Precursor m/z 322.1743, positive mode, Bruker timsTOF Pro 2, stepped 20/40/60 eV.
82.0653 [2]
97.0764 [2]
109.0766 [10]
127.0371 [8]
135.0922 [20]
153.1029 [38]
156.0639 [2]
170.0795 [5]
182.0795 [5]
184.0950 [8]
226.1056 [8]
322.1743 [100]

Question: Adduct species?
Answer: [M+H]+
Question: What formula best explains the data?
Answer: C14H22F3N3O2
Question: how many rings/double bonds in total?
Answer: 4
Question: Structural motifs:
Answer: tertiary amine, morpholine, pyrazole, trifluoromethyl
Question: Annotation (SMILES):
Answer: C1COC(Cn2nc(C)cc2C)CN1CCOCC(F)(F)F
